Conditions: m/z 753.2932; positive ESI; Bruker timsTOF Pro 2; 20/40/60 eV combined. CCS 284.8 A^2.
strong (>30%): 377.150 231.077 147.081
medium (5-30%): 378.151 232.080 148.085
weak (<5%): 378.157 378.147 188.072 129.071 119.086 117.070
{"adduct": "[2M+H]+", "formula": "C22H20N2O4", "precursor_ion": "C44H41N4O8+", "fragments": "377.150 C22H21N2O4+, 231.077 C12H11N2O3+, 147.081 C10H11O+", "groups": "amide; benzene ring; furan", "smiles": "Cc1cccc2c1OCCC2NC(=O)c1ccc(NC(=O)c2ccco2)cc1", "name": "N-(4-{[(4S)-8-methyl-3,4-dihydro-2H-1-benzopyran-4-yl]carbamoyl}phenyl)furan-2-carboxamide"}
